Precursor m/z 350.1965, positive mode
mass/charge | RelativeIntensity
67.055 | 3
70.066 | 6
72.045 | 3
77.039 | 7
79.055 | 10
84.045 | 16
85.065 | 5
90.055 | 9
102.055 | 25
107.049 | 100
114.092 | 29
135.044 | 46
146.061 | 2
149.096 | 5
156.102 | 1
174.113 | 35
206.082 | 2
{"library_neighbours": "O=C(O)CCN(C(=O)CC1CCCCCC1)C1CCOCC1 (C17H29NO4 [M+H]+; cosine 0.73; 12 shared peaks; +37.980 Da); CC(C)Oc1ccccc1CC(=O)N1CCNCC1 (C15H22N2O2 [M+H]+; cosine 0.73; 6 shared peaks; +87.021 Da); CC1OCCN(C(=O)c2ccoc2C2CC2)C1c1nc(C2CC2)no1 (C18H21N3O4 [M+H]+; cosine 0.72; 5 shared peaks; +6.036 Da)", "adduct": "[M+H]+", "formula": "C19H27NO5", "fragments": "174.113 C8H16NO3+; 135.044 C8H7O2+; 107.049 C7H7O+", "smiles": "CC(C)Oc1ccccc1CC(=O)N(CCC(=O)O)C1CCOCC1", "instrument": "Bruker timsTOF Pro 2", "collision_energy": "40 eV", "ccs": "258.7"}
